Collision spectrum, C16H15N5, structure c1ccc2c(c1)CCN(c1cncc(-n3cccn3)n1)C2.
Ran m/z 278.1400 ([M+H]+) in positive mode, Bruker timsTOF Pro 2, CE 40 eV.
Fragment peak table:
[93.046,100]
[105.071,12] <C8H9+>
[106.041,5] <C5H4N3+>
[115.055,20] <C9H7+>
[117.067,21]
[120.057,30] <C6H6N3+>
[128.063,3]
[129.071,12]
[130.067,15] <C9H8N+>
[132.082,99] <C9H10N+>
[145.053,6] <C7H5N4+>
[147.068,37] <C7H7N4+>
[156.082,12]
[162.078,4] <C7H8N5+>
[166.066,4]
[174.079,48] <C8H8N5+>
[183.092,7]
[193.076,3] <C13H9N2+>
[210.103,12] <C13H12N3+>
[278.141,12] <C16H16N5+>
